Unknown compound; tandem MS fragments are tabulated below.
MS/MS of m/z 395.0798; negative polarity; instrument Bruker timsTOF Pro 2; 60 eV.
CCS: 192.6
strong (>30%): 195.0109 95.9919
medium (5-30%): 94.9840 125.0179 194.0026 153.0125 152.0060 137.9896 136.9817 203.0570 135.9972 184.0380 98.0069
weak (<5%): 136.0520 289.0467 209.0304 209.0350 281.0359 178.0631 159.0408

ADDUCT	[M-H]-
FORMULA	C17H15F3N4O2S
SMILES	Cn1c(N)c(-c2csc(Cc3cccc(C(F)(F)F)c3)n2)c(=O)n(C)c1=O
